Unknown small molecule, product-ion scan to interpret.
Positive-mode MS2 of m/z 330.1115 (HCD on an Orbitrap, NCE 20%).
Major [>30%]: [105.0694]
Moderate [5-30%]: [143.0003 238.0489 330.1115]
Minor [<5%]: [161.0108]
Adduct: [M+H]+
Precursor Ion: C16H17ClN5O+
Formula: C16H16ClN5O
Rdbe: 11
Smiles: Cc1ccccc1Cn1cc(NC(=O)c2nn(C)cc2Cl)cn1
Name: 4-chloro-1-methyl-N-[1-(2-methylbenzyl)-1H-pyrazol-4-yl]-1H-pyrazole-3-carboxamide
